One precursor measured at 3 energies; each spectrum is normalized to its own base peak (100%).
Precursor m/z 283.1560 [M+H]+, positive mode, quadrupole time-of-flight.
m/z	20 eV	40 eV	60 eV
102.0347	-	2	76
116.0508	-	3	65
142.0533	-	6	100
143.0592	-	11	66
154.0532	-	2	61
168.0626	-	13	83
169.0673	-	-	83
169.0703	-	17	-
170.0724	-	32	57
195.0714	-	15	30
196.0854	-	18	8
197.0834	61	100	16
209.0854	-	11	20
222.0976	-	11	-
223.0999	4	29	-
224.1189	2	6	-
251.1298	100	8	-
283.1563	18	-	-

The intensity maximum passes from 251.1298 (C15H15N4+) at low energy to 142.0533 (C9H6N2+) at high energy.
- Fragment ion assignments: 251.1298 C15H15N4+; 223.0999 C13H11N4+; 197.0834 C11H9N4+; 170.0724 C10H8N3+; 169.0673 C12H9O+; 154.0532 C10H6N2+; 143.0592 C9H7N2+; 142.0533 C9H6N2+
- Anyone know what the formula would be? C16H18N4O
- What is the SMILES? c1ccc(N2CCC(OC)CC2)c(C#N)c1-n1cccn1
- Name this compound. 2-(4-methoxypiperidin-1-yl)-6-(1H-pyrazol-1-yl)benzonitrile
